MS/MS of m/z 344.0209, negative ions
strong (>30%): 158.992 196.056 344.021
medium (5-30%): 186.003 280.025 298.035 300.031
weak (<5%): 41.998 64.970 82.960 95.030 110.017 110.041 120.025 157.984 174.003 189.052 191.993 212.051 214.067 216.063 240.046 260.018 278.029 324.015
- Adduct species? [M-H]-
- Exact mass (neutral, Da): 345.0283
- Which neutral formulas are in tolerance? C14H10F3NO4S (-0.3 ppm), C12H4F5N5O2 (-1.0 ppm), C8H11F3N5O3PS (+2.7 ppm), C10H14Cl2FN3O5 (-3.7 ppm); 55 CHNOPSFCl formulas within 5 ppm
- Determine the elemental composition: C14H10F3NO4S
- Assigned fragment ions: 300.031 C13H9F3NO2S-; 280.025 C13H8F2NO2S-; 191.993 C6H4F2NO2S-; 186.003 C7H5FNO2S-; 174.003 C6H5FNO2S-; 158.992 C6H4FO2S-; 157.984 C6H3FO2S-; 95.030 C6H4F-
- Assigned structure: O=C(O)c1ccc(F)c(CNS(=O)(=O)c2ccc(F)cc2F)c1
- Instrument: Orbitrap ID-X
- Which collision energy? NCE 20%
